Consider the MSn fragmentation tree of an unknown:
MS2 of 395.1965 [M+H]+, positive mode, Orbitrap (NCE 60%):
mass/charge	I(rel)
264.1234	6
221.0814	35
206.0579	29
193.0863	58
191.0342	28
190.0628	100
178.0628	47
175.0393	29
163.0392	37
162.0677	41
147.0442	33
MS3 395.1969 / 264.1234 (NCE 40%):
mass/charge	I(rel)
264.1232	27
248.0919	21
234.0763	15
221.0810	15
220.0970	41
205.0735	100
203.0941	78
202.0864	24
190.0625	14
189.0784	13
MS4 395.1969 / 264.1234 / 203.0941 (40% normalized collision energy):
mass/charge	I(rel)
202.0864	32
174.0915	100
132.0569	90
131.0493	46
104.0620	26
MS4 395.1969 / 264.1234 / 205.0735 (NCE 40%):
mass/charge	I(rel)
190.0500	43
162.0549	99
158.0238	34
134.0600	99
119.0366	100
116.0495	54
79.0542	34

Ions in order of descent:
C23H27N2O4+, minus C9H9N gives C14H18NO4+, minus C2H5O2 gives C12H13NO2+
C23H27N2O4+, minus C9H9N gives C14H18NO4+, minus C3H7O gives C11H11NO3+
- So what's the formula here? C23H26N2O4
- What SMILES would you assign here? COc1cc(C=CC(=O)NCCn2c(C)cc3ccccc32)cc(OC)c1OC
- Best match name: TG4-155
